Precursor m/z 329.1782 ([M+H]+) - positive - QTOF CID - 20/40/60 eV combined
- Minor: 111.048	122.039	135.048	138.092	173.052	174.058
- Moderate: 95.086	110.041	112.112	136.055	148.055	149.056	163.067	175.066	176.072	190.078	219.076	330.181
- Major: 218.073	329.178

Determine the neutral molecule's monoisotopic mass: 328.1699. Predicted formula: C18H21FN4O. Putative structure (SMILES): N1(C(=O)Nc2cnn(-c3ccc(F)cc3)c2C)CC2CCCC2C1. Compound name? (3aR,6aS)-N-[1-(4-fluorophenyl)-5-methyl-1H-pyrazol-4-yl]-octahydrocyclopenta[c]pyrrole-2-carboxamide.
